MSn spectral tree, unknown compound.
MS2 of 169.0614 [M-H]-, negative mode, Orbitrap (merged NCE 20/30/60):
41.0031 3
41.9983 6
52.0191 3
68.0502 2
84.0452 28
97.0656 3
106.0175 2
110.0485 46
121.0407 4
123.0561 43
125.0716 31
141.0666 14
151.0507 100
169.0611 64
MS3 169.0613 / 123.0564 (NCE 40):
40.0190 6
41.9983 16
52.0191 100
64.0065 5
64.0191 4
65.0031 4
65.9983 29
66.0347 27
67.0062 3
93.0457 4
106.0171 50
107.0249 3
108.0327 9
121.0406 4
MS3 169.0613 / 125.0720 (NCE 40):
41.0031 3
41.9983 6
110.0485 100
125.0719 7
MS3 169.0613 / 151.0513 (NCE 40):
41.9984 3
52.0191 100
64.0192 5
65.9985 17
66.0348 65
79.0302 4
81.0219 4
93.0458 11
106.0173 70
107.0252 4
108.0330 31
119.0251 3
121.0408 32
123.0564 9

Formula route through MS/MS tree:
C7H9N2O3-, minus CH2O2 gives C6H7N2O-
C7H9N2O3-, minus CO2 gives C6H9N2O-
C7H9N2O3-, minus H2O gives C7H7N2O2-
1. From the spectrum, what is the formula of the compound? C7H10N2O3
2. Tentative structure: CC1=NN(C)C(=O)C1CC(=O)O
